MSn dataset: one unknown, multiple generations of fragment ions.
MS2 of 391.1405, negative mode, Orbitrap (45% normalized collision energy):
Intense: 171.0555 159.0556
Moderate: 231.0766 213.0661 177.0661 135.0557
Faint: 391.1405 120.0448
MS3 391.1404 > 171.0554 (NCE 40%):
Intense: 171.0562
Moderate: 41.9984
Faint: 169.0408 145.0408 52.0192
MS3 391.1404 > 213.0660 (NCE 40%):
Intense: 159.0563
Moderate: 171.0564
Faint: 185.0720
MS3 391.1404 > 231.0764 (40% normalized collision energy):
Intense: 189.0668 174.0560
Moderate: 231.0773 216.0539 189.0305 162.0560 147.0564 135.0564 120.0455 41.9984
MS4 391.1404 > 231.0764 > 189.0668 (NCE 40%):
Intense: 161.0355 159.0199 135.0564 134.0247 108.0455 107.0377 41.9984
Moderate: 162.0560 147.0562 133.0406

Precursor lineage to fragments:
C21H19N4O4- -(C11H12N2O3)-> C10H7N2O-
C21H19N4O4- -(C9H10N2O2)-> C12H9N2O2-
C21H19N4O4- -(C9H8N2O)-> C12H11N2O3- -(C2H2O)-> C10H9N2O2-
Question: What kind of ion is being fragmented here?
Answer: [M-H]-
Question: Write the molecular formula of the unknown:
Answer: C21H20N4O4
Question: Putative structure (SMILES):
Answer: CN1C(=O)COc2cc(NC(=O)CCCc3nc(=O)c4ccccc4[nH]3)ccc21
